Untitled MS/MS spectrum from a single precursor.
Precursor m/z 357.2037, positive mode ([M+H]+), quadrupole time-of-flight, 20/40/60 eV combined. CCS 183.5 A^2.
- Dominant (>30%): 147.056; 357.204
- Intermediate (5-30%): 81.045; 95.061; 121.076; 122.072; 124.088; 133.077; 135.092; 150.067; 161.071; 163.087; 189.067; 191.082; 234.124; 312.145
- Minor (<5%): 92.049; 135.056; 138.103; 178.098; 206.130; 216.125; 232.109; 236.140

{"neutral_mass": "356.1961", "precursor_ion": "C18H25N6O2+", "fragments": "189.067 C10H9N2O2+; 147.056 C8H7N2O+; 124.088 C6H10N3+", "formula": "C18H24N6O2", "rdbe": "10", "groups": "amide, lactam, imidazole, pyrazole", "smiles": "CCN1C(=O)CCC(C(=O)N2CCn3cncc3C2)C1c1ccnn1C"}
